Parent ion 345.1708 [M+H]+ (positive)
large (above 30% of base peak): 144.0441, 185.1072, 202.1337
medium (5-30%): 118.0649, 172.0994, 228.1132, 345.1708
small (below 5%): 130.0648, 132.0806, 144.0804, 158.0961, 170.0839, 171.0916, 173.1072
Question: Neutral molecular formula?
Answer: C21H20N4O
Question: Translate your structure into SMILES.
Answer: Cn1nccc1-c1ccc(CCNC(=O)c2cc3ccccc3[nH]2)cc1
Question: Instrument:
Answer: Orbitrap ID-X
Question: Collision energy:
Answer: NCE 45
